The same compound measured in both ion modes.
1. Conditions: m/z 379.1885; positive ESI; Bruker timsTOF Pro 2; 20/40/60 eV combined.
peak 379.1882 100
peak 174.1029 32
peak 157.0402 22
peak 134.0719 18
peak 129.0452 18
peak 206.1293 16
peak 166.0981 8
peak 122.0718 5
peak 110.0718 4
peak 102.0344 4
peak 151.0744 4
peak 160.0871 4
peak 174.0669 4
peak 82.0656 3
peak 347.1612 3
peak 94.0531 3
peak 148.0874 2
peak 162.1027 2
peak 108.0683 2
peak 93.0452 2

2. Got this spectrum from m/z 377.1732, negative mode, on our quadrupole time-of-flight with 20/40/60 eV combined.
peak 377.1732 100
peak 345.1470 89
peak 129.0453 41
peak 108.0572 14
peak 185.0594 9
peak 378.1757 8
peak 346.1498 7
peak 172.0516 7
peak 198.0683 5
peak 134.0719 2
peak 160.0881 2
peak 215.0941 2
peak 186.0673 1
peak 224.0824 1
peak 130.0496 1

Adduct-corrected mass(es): 378.1812 from 379.1885 as [M+H]+, 378.1805 from 377.1732 as [M-H]-.
- Which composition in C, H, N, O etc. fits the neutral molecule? C20H22N6O2
- Identify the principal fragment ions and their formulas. from the [M-H]- precursor, 345.1470 C19H17N6O-; 198.0683 C11H8N3O-; 172.0516 C9H6N3O-; 129.0453 C8H5N2-; 108.0572 C5H6N3-
- Common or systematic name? N-{[(2S,4S)-4-methoxy-1-(6-methylpyrimidin-4-yl)pyrrolidin-2-yl]methyl}-1,7-naphthyridine-3-carboxamide
- Write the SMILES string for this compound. COC1CC(CNC(=O)c2cnc3cnccc3c2)N(c2cc(C)ncn2)C1
